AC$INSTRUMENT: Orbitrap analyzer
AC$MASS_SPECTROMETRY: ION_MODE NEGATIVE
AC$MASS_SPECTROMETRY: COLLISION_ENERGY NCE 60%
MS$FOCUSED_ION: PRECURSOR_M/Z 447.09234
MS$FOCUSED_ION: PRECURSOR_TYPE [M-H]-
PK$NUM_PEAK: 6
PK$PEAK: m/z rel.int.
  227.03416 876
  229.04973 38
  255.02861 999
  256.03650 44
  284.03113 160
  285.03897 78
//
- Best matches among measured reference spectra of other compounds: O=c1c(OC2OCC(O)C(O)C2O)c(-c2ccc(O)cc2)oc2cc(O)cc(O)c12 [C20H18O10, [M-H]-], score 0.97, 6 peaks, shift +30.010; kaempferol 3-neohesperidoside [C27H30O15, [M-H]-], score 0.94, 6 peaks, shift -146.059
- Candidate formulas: C12H17ClF4N8O4 (-0.3 ppm), C13H25Cl2F3N2O7 (+1.2 ppm), C12H25ClF3N2O8P (+1.6 ppm), C21H20O11 (-2.1 ppm); 175 CHNOPSFCl formulas within 5 ppm
- Molecular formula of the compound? C21H20O11
- Major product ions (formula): 285.03897 C15H9O6-; 284.03113 C15H8O6-; 255.02861 C14H7O5-
- NP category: Shikimates and Phenylpropanoids / Flavonoids / Flavonols
- Putative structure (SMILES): O1C(CO)C(O)C(O)C(O)C1Oc1c(-c2ccc(O)cc2)oc2cc(O)cc(O)c2c1=O
- List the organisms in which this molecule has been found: Camellia sinensis, Phaseolus vulgaris, among others
